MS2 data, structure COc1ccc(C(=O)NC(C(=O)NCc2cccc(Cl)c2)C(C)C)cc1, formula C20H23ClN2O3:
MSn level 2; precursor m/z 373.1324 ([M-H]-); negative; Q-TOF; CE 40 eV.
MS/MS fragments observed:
peak_mz      abundance    Ion
373.1330     23           C20H22ClN2O3-
315.0522     15           C16H12ClN2O3-
297.0426     19           C16H10ClN2O2-
265.0751     22           C13H14ClN2O2-
222.0207     69
217.0741     90
215.0814     12           C12H11N2O2-
202.0504     26           C11H8NO3-
195.0333     85           C9H8ClN2O-
190.0864     41           C11H12NO2-
176.0718     50           C10H10NO2-
175.0263     38
150.0565     46           C8H8NO2-
148.0396     15           C8H6NO2-
120.0217     100
107.0501     32           C7H7O-
97.0037      11
93.0337      21           C6H5O-
92.0272      26
Ion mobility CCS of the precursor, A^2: 194.9
